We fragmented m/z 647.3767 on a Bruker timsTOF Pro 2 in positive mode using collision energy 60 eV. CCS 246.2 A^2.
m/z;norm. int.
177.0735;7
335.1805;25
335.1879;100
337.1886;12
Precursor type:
[2M+Na]+
Which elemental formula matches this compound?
C18H24N4O
Write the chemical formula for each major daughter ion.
177.0735 C6H10N4NaO+
Structural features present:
amide, benzene ring
Can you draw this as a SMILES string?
Cc1cccc(C2(NC(=O)CCCn3cncn3)CCCC2)c1
